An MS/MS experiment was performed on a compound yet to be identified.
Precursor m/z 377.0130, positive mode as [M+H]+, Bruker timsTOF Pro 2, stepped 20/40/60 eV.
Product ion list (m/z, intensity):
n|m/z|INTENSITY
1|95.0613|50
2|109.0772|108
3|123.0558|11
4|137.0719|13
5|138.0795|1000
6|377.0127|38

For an [M+H]+ ion, the uncharged species has mass 377.0130 - 1.0073 = 376.0057 Da.
Formula: C14H14Cl2N2O4S, +1.6 ppm, RDBE 8 (one of 200 candidates at 10 ppm).
Which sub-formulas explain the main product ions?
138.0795 C7H10N2O+, loss of C7H5Cl2O3S
109.0772 C6H9N2+, loss of C8H6Cl2O4S
95.0613 C5H7N2+, loss of C9H8Cl2O4S
Candidate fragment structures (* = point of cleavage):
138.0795 *Nc1c(C)ccn(C)c1=O
Pretty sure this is COc1cc(Cl)c(S(=O)(=O)Nc2c(C)ccn(C)c2=O)cc1Cl - formula checks out as C14H14Cl2N2O4S.
